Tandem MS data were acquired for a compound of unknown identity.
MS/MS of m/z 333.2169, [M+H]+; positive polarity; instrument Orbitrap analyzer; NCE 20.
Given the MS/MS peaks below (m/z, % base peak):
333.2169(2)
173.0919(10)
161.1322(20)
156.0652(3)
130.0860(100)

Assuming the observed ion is [M+H]+, M is 333.2169 - 1.0073 = 332.2096 Da.
For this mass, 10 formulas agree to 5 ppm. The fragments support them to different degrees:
C19H28N2O3 -1.1 ppm, 100%
C13H29N6O2P +2.0 ppm, 90%
C12H25FN8O2 +3.5 ppm, 90%
C16H29FN2O4 -4.6 ppm, 85%
The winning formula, C19H28N2O3, shows a -1.1 ppm deviation and RDBE 7.
Fragment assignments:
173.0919 C7H13N2O3+, loss of C12H16
161.1322 C12H17+, loss of C7H12N2O3
156.0652 C7H10NO3+, loss of C12H19N
130.0860 C6H12NO2+, loss of C13H17NO
Interpreted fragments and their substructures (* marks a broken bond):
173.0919 *NC(=O)N1CC2COCC(C1)O2
161.1322 *C(CC)c1ccc(C(C)C)cc1
156.0652 *C(=O)N1CC2COCC(C1)O2
130.0860 *N1CC2COCC(C1)O2
Note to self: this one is CCC(NC(=O)N1CC2COCC(C1)O2)c1ccc(C(C)C)cc1, C19H28N2O3.
